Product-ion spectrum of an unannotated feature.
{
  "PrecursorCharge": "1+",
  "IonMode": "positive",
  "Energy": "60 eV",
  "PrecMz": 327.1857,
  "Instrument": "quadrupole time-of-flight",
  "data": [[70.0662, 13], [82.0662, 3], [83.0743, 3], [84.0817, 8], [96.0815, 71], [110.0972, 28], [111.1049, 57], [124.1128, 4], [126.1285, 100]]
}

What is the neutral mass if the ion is [M+H]+? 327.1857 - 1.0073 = 326.1784 Da.
Taking C15H26N4O2S from the 31 candidates at 10 ppm (+2.4 ppm error, RDBE 5).
With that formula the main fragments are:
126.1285 C8H16N+, loss of C7H11N3O2S
111.1049 C7H13N+, loss of C8H14N3O2S
110.0972 C7H12N+, loss of C8H15N3O2S
96.0815 C6H10N+, loss of C9H17N3O2S
70.0662 C4H8N+, loss of C11H19N3O2S; pyrrolinium (proline/pyrrolidine immonium)
Pretty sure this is CN(C(C)(C)CN1CCCC1)S(=O)(=O)c1cnc2n1CCC2 - formula checks out as C15H26N4O2S.
